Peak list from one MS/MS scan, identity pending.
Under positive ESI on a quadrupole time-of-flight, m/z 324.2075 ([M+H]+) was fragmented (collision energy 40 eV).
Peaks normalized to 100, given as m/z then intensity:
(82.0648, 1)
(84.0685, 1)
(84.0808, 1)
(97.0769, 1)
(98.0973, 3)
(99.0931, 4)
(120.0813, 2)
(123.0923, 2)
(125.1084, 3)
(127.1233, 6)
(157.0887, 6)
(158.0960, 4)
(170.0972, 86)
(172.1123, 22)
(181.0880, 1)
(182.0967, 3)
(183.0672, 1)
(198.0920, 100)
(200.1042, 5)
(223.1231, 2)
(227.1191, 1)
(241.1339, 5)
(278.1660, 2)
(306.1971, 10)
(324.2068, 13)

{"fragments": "306.1971 C20H24N3+, 198.0920 C13H12NO+, 172.1123 C12H14N+, 170.0972 C12H12N+, 127.1233 C7H15N2+", "formula": "C20H25N3O", "rdbe": "10", "smiles": "Cc1nc2ccccc2c(C)c1CC(=O)N1CCN(C2CC2)CC1"}
